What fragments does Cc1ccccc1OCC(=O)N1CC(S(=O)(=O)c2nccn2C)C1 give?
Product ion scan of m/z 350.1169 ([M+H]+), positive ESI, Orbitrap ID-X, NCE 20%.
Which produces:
83.060 46
95.060 4
96.068 4
121.076 40
136.087 7
179.105 61
185.038 56
204.102 4
214.064 11
268.064 5
286.155 48
350.116 100
